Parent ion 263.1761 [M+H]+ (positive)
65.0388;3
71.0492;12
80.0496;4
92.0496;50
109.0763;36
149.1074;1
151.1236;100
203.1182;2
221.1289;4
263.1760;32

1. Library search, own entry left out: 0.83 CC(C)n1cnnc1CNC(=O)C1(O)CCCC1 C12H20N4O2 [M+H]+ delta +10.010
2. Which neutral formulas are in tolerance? C15H22N2O2 (+2.7 ppm), C13H27O3P (-3.7 ppm), C14H27ClO2 (-4.3 ppm), C8H19FN8O (+8.5 ppm); 7 CHNOPSFCl formulas within 10 ppm
3. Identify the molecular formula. C15H22N2O2
4. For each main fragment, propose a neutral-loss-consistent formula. 151.1236 C9H15N2+, 109.0763 C6H9N2+, 92.0496 C6H6N+, 80.0496 C5H6N+, 71.0492 C4H7O+
5. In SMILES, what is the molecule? C1(CC(=O)N(Cc2ccccn2)C(C)C)CCCO1
6. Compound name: 2-(oxolan-2-yl)-N-(propan-2-yl)-N-[(pyridin-2-yl)methyl]acetamide
7. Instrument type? Bruker timsTOF Pro 2
8. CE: 20/40/60 eV combined
9. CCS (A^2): 157.5
